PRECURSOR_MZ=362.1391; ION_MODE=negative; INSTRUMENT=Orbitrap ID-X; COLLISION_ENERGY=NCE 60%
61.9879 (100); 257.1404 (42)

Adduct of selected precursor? [M+Cl]-. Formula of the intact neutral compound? C17H21N5O2. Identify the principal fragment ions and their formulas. 257.1404 C14H17N4O-. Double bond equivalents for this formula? 10. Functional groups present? amide; benzene ring; piperidine. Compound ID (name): 1-acetyl-N-{[3-(1H-1,2,4-triazol-1-yl)phenyl]methyl}piperidine-2-carboxamide. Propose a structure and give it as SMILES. c1ccc(CNC(=O)C2CCCCN2C(C)=O)cc1-n1cncn1.
